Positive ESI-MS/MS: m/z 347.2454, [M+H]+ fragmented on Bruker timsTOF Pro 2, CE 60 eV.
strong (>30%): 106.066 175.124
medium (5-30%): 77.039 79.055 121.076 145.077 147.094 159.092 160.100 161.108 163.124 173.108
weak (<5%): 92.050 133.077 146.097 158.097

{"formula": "C19H30N4O2", "smiles": "COCC1(CNC(=O)NCc2ccc(C)nc2N2CCCC2)CCC1"}
